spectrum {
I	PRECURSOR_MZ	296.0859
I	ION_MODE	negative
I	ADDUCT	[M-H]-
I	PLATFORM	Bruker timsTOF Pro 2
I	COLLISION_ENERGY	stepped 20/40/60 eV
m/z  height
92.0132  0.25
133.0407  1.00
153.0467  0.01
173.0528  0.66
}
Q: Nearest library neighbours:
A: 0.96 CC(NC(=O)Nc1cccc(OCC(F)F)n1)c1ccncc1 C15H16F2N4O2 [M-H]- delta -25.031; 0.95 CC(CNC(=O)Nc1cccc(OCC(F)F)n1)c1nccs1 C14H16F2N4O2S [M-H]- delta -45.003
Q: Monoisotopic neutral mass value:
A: 297.0925
Q: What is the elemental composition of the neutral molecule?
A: C13H13F2N3O3
Q: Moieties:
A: urea, pyridine, furan
Q: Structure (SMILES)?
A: C(Oc1cccc(NC(=O)NCc2ccco2)n1)C(F)F
